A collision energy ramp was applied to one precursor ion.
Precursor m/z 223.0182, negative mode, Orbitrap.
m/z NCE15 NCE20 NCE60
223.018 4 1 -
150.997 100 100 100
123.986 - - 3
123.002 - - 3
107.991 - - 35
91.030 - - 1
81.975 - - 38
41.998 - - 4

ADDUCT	[M-H]-
FORMULA	C9H8N2O3S
SMILES	O=C(O)CCn1cnc2ccsc2c1=O
